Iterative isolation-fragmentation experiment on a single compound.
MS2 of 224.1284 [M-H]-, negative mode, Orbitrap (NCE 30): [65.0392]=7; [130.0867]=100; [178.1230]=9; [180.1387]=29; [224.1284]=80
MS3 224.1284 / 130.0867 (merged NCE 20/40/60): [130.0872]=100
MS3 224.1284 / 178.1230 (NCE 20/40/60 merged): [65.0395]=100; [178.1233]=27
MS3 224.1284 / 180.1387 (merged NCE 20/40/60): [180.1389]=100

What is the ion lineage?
C12H18NO3-, minus C6H6O gives C6H12NO2-
C12H18NO3-, minus CH2O2 gives C11H16NO-
C12H18NO3-, minus CO2 gives C11H18NO-
FORMULA	C12H19NO3
SMILES	C(NC(=O)C1CC=CC1)(C(=O)O)C(C)(C)C
